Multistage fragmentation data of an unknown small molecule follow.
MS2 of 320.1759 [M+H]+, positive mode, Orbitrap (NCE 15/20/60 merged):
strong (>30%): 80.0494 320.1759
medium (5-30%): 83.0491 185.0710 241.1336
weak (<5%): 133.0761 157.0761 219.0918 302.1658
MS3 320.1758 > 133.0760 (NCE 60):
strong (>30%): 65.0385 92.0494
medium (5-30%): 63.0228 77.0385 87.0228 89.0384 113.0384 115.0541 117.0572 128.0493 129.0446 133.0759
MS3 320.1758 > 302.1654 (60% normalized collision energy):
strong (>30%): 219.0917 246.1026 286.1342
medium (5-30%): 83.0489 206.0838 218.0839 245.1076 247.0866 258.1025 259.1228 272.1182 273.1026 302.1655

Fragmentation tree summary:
C20H22N3O+ -(C12H13NO)-> C8H9N2+
C20H22N3O+ -(H2O)-> C20H20N3+
formula: C20H21N3O
smiles: CC1(C)CC(=O)C2=C(C1)Nc1ccccc1NC2c1ccccn1
